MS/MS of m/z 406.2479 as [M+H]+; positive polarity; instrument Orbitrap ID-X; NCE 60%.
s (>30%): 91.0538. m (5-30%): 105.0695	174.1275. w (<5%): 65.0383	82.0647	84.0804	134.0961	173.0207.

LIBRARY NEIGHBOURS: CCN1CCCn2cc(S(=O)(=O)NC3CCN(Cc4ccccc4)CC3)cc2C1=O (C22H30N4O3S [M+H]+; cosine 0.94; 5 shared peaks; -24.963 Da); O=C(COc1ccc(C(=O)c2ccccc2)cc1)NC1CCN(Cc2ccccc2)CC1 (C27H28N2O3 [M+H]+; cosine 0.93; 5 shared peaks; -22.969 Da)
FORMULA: C25H31N3O2
FRAGMENTS: 174.1275 C12H16N+, 105.0695 C8H9+, 91.0538 C7H7+, 82.0647 C5H8N+
DIAGNOSTIC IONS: 91.0538 = benzyl/tropylium
NAME: N-(1-BENZYLPIPERIDIN-4-YL)-5-OXO-1-(2-PHENYLETHYL)PYRROLIDINE-3-CARBOXAMIDE
SMILES: O=C(NC1CCN(Cc2ccccc2)CC1)C1CC(=O)N(CCc2ccccc2)C1
